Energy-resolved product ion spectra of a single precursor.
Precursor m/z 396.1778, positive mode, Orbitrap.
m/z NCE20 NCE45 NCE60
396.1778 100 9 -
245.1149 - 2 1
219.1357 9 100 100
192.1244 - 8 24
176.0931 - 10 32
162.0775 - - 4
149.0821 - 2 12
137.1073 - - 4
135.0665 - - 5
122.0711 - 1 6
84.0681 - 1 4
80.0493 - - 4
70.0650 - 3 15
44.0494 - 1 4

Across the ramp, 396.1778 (C19H22N7O3+) is the base peak at the low end and 219.1357 (C10H15N6+) at the high end.
ADDUCT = [M+H]+
FRAGMENTS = 219.1357 C10H15N6+, 192.1244 C9H14N5+, 176.0931 C8H10N5+, 70.0650 C4H8N+
FORMULA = C19H21N7O3
SMILES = Cc1nnc2cc(N3CCN(C(=O)Nc4ccc5c(c4)OCCO5)CC3)cnn12
NAME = N-(2,3-DIHYDRO-1,4-BENZODIOXIN-6-YL)-4-{3-METHYL-[1,2,4]TRIAZOLO[4,3-B]PYRIDAZIN-7-YL}PIPERAZINE-1-CARBOXAMIDE
